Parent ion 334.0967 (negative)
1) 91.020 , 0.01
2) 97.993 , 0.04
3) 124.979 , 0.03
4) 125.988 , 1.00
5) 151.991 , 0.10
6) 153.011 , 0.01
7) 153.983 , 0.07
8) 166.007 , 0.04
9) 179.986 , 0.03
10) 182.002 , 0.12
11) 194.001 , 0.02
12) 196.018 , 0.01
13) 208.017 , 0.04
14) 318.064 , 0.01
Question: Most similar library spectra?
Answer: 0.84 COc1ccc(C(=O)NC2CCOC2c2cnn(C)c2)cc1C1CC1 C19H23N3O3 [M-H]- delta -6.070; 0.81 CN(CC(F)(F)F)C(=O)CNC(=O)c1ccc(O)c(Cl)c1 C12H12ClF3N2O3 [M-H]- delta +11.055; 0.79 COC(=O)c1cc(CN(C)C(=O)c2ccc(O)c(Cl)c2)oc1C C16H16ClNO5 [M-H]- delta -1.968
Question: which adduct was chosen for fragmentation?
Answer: [M-H]-
Question: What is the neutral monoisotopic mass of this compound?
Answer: 335.1037
Question: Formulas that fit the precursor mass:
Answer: C16H18ClN3O3 (+0.9 ppm), C12H22ClF3NO2P (+3.3 ppm), C9H15ClFN9O2 (+5.5 ppm), C9H23ClN3O6P (+8.0 ppm); 71 CHNOPSFCl formulas within 10 ppm
Question: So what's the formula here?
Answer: C16H18ClN3O3
Question: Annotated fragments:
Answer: 208.017 C10H7ClNO2-, 182.002 C8H5ClNO2-, 166.007 C8H5ClNO-, 151.991 C7H3ClNO-, 97.993 C5H3Cl-
Question: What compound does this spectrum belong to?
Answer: 2-chloro-4-[2-methyl-2-(1-methyl-1H-pyrazol-4-yl)morpholine-4-carbonyl]phenol
Question: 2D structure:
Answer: Cn1cc(C2(C)CN(C(=O)c3ccc(O)c(Cl)c3)CCO2)cn1
Question: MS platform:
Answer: Bruker timsTOF Pro 2
Question: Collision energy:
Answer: 60 eV
Question: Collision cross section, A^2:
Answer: 176.7
